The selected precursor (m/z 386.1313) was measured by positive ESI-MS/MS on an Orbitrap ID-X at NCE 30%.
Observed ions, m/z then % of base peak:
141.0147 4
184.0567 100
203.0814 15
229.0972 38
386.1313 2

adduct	[M+H]+
formula	C20H17F2N3O3
fragments	229.0972 C13H13N2O2+; 203.0814 C11H11N2O2+; 184.0567 C9H8F2NO+; 141.0147 C7H3F2O+
smiles	COc1ccc(-c2ccc(=O)n(CCNC(=O)c3c(F)cccc3F)n2)cc1
